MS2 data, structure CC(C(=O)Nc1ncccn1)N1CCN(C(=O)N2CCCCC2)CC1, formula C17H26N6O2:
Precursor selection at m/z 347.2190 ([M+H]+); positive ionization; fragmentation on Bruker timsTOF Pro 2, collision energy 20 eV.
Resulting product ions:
112.0762 (int. 6)
113.1076 (int. 8)
139.0864 (int. 2)
150.0662 (int. 8)
198.1611 (int. 3)
218.1408 (int. 7)
224.1764 (int. 98)
234.1352 (int. 7)
347.2194 (int. 100)
